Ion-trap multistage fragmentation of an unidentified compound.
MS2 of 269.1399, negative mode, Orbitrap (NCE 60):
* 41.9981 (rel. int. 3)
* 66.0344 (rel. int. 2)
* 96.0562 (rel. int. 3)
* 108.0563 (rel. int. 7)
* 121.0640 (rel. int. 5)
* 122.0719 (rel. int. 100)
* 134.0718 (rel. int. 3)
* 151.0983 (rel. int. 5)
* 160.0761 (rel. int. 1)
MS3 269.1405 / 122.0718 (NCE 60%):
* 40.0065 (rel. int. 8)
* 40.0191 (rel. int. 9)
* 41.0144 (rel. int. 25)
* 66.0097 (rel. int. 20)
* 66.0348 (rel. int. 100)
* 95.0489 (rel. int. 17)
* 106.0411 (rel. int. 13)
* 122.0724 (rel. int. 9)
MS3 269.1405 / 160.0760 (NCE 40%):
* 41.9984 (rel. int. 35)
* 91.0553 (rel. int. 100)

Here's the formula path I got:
C15H17N4O-, minus C9H9NO gives C6H8N3-
C15H17N4O-, minus C5H7N3 gives C10H10NO-
{"adduct": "[M-H]-", "formula": "C15H18N4O", "smiles": "Cc1nc(C2CCN(C(=O)c3ccccc3C)C2)n[nH]1"}
